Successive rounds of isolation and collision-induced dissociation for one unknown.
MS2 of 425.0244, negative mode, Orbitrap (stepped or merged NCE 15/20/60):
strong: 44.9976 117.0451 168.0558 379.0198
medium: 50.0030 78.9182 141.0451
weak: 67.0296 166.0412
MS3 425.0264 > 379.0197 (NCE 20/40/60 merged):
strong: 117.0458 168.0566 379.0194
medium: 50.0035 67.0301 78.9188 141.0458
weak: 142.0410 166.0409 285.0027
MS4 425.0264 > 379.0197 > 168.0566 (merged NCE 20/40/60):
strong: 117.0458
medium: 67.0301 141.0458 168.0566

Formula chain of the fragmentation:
C19H14BrN4O3- -(CH2O2)-> C18H12BrN4O- -(C8H6BrNO)-> C10H6N3-
{"adduct": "[M+HCOO]-", "formula": "C18H13BrN4O", "smiles": "c1cc(Br)c(C)cc1NC(=O)c1cn(-c2ccc(C#N)cc2)cn1"}
